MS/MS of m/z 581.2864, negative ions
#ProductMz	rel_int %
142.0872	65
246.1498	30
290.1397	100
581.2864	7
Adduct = [2M-H]-
Formula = C16H21NO4
Smiles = CC1(C(=O)NCc2ccc(CC(=O)O)cc2)CCOCC1
Instrument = Bruker timsTOF Pro 2
Collision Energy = 20 eV
Ccs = 241.2
